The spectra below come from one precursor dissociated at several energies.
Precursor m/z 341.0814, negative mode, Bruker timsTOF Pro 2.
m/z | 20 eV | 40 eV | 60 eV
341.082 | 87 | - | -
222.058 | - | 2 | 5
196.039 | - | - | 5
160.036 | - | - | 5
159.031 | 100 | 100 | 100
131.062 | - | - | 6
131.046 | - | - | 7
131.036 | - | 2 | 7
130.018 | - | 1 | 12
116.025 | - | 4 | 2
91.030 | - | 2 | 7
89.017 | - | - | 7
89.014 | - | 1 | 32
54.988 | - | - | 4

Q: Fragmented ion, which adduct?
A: [M-H]-
Q: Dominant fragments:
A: 159.031 C7H3N4O-
Q: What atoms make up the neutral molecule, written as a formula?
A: C17H15ClN4O2
Q: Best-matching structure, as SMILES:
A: O=C(Nc1ccc2nncn2c1)c1c(Cl)cccc1OCC1CC1
